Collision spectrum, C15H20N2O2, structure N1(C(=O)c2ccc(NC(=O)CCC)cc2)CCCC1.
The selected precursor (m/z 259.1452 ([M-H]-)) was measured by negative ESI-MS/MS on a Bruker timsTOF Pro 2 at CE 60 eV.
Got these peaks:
90.0364:23[C6H4N-] 91.0432:45[C6H5N-] 92.0292:21 92.0499:84[C6H6N-] 117.0436:36 118.0291:100[C7H4NO-] 119.0379:37[C7H5NO-] 120.0470:38[C7H6NO-] 131.0349:11 131.0629:10[C8H7N2-] 135.0545:8 161.0850:14[C10H11NO-] 188.1089:5 189.1030:23[C11H13N2O-] 229.1025:10
